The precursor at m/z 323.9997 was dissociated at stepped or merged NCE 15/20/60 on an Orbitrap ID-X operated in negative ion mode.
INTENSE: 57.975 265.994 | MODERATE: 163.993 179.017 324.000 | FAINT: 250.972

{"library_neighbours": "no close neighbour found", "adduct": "[M-H]-", "formula": "C13H11NO5S2", "fragments": "265.994 C11H8NO3S2-, 179.017 C9H7O2S-, 57.975 CNS-", "smiles": "COc1cc(C=C2SC(=S)NC2=O)ccc1OCC(=O)O", "name": "IMR-1A"}
